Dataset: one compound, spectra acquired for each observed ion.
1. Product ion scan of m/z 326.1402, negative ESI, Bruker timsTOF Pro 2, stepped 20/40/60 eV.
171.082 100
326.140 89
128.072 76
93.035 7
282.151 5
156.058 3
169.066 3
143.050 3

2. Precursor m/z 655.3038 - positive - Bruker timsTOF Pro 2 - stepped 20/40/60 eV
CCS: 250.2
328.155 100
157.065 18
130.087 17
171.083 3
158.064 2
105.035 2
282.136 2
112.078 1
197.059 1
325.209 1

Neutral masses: 327.1475 from 326.1402 as [M-H]-; 327.1483 from 655.3038 as [2M+H]+.
1. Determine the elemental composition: C19H21NO4
2. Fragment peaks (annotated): from the [M-H]- precursor, 282.151 C18H20NO2-, 171.082 C12H11O-, 156.058 C11H8O-, 128.072 C6H10NO2-, 93.035 C6H5O-
3. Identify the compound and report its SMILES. CC1(C(=O)O)CCN(C(=O)CCc2ccc(-c3ccccc3)o2)C1
